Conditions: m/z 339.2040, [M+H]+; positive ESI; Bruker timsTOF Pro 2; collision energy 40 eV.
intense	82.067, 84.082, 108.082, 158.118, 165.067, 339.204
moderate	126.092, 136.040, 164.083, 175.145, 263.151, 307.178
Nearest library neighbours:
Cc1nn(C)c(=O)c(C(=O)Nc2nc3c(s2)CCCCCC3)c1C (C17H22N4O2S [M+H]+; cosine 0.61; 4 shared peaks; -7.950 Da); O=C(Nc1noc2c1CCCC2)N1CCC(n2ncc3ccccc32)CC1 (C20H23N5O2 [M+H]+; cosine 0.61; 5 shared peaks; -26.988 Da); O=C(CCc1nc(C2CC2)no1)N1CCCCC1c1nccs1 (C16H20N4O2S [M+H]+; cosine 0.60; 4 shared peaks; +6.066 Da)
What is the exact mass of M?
338.1954
Which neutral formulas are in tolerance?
C16H26N4O4 (+3.9 ppm), C13H30N4O4S (-6.1 ppm), C11H24F2N8O2 (-6.8 ppm), C17H27FN4S (+7.9 ppm); 27 CHNOPSFCl formulas within 10 ppm
What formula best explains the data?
C16H26N4O4
Assign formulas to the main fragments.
165.067 C8H9N2O2+; 158.118 C8H16NO2+; 108.082 C7H10N+; 84.082 C5H10N+; 82.067 C5H8N+
Annotated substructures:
amide, alcohol, methoxy, tertiary amine, pyrrolidine
Predicted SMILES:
COCC(O)CN1CCC(NC(=O)c2c(C)c(C)nn(C)c2=O)C1
